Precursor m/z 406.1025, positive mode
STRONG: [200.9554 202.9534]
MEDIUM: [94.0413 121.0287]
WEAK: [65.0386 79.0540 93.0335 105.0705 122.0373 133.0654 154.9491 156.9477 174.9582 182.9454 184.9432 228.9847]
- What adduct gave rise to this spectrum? [M+H]+
- What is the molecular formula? C20H24BrNO3
- Proposed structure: CCOc1cc(CNC2c3ccccc3CC2O)cc(Br)c1OCC
- Instrument: Bruker timsTOF Pro 2
- Energy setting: 60 eV
- Collision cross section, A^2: 193.7
